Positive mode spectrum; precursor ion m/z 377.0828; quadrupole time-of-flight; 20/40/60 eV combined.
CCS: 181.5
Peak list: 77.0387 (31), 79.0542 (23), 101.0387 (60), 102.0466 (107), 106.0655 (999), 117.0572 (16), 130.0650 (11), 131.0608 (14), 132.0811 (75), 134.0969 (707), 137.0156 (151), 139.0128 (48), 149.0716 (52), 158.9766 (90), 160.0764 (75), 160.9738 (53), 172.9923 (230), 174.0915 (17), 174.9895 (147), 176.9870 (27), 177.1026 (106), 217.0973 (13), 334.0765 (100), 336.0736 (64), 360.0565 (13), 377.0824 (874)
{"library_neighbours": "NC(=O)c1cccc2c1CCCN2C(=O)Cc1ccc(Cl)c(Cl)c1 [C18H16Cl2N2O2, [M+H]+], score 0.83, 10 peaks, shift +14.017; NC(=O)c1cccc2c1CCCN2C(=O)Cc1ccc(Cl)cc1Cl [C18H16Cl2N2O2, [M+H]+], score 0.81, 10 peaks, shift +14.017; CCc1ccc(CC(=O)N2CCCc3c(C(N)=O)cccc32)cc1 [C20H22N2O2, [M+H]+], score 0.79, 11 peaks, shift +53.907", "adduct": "[M+H]+", "formula": "C19H18Cl2N2O2", "precursor_ion": "C19H19Cl2N2O2+", "smiles": "NC(=O)c1cccc2c1CCCN2C(=O)CCc1cccc(Cl)c1Cl"}
